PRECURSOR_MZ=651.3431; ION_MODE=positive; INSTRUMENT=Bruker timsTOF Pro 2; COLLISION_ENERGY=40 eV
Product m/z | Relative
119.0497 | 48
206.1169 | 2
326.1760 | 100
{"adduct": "[2M+H]+", "formula": "C20H23NO3", "precursor_ion": "C40H47N2O6+", "fragments": "326.1760 C20H24NO3+, 119.0497 C8H7O+", "groups": "amide; methoxy; benzene ring", "smiles": "COc1cc2c(cc1OC)CCN(C(=O)c1ccc(C)cc1)CC2"}
